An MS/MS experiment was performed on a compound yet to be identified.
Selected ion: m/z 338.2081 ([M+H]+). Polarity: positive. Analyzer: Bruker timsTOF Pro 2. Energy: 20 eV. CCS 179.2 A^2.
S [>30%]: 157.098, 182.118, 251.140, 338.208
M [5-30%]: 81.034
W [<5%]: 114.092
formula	C17H27N3O4
smiles	O=C(NCCN1CCOCC1)N(Cc1ccco1)CC1CCCO1
name	3-[(furan-2-yl)methyl]-1-[2-(morpholin-4-yl)ethyl]-3-[(oxolan-2-yl)methyl]urea
